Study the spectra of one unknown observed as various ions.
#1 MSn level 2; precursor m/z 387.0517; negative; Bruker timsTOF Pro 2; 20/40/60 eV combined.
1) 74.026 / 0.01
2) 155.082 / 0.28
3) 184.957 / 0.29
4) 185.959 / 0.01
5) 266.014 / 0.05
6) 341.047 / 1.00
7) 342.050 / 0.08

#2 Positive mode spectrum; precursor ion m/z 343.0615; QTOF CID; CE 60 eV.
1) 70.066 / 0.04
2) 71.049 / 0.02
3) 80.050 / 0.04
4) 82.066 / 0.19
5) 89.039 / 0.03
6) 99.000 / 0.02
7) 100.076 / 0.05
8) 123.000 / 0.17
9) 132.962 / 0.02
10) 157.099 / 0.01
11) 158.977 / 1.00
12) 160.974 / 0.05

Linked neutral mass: 342.0535 from 387.0517 as [M+HCOO]-, 342.0542 from 343.0615 as [M+H]+
FORMULA: C15H16Cl2N2O3
FRAGMENTS: from the [M+H]+ precursor, 158.977 C7H5Cl2+, 123.000 C7H4Cl+, 100.076 C5H10NO+, 82.066 C5H8N+, 70.066 C4H8N+
SMILES: O=C1COC2CCN(C(=O)Cc3ccc(Cl)c(Cl)c3)CC2N1
